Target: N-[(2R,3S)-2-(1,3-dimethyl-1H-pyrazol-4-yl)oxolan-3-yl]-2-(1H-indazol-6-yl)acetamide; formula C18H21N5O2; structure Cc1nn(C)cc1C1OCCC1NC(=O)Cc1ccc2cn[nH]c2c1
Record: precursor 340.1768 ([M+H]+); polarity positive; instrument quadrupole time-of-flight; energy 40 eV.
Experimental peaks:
msms = [(86.0607,116),(109.0765,200),(123.0926,136),(131.0610,1000),(152.1188,281),(159.0561,333),(164.1187,451),(182.1294,537)]
CCS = 172.6
